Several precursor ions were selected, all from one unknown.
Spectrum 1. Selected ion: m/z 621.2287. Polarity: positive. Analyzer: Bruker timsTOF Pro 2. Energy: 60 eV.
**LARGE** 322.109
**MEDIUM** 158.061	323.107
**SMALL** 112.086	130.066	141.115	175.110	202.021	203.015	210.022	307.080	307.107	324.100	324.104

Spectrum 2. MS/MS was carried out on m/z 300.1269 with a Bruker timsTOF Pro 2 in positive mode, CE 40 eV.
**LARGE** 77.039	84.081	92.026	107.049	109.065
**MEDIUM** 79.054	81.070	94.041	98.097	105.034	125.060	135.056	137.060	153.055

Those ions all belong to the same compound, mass 299.1197 from 621.2287 as [2M+Na]+, 299.1196 from 300.1269 as [M+H]+.
1. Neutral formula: C14H21NO4S
2. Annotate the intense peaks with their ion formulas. from the [2M+Na]+ precursor, 322.109 C14H21NNaO4S+; 158.061 C5H13NNaOS+
3. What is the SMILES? COc1ccc(OC)c(S(=O)(=O)N2CCCCC2C)c1
